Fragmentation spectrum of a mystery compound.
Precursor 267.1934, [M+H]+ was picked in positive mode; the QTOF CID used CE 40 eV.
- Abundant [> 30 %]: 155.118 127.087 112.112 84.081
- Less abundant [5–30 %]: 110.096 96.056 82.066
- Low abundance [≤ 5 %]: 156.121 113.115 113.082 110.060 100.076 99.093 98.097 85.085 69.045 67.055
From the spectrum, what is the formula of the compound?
C12H22N6O
Connectivity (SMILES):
CCN1CCCC1CNC(=O)NCc1ncn(C)n1
